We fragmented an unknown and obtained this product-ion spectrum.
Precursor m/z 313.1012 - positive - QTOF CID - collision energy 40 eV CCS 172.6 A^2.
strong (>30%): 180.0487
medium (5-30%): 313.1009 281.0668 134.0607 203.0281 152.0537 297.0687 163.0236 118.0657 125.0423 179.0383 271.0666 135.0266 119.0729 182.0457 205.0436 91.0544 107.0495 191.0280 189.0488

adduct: [M+H]+
formula: C17H16N2O2S
smiles: COc1ccccc1Oc1ncnc2sc3c(c12)CCCC3
name: 3-(2-methoxyphenoxy)-8-thia-4,6-diazatricyclo[7.4.0.0,2,7]trideca-1(9),2,4,6-tetraene
